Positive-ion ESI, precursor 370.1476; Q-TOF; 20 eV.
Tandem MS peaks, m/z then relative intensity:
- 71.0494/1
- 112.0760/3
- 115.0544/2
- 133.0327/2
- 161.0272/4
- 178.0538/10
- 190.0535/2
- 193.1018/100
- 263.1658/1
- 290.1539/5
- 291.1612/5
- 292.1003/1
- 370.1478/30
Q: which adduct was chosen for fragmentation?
[M+H]+
What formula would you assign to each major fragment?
291.1612 C20H21NO+; 290.1539 C20H20NO+; 193.1018 C15H13+; 178.0538 C6H12NO3S+; 161.0272 C6H9O3S+
What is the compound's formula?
C21H23NO3S
Anyone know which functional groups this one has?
amide; sulfone; benzene ring
Annotation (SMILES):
CS(=O)(=O)C1(C(=O)N2Cc3ccccc3C(c3ccccc3)C2)CCC1
